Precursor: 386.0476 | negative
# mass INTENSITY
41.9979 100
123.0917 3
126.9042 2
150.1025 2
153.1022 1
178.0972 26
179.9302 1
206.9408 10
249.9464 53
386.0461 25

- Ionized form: [M-H]-
- Monoisotopic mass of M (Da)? 387.0556
- Chemical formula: C13H18IN5O
- Molecular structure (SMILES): Cn1ncc(I)c1C(=O)NCc1cc(C(C)(C)C)n[nH]1
- Instrument: Orbitrap ID-X
- CE: 20% (normalized)
